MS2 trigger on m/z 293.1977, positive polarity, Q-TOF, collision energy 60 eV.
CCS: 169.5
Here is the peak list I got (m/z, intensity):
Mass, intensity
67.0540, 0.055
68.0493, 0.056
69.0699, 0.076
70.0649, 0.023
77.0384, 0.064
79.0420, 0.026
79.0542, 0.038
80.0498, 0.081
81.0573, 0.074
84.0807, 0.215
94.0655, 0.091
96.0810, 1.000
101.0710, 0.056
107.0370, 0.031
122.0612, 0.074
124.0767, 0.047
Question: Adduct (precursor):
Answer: [M+H]+
Question: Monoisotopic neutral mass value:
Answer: 292.1899
Question: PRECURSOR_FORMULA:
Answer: C15H25N4O2+
Question: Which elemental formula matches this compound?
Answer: C15H24N4O2
Question: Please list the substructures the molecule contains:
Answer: amide; methoxy; secondary amine; tertiary amine; pyridine; piperidine
Question: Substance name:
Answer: 2-(4-{[(6-methoxypyridin-2-yl)methyl]amino}piperidin-1-yl)-N-methylacetamide
Question: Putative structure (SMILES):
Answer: CNC(=O)CN1CCC(NCc2cccc(OC)n2)CC1
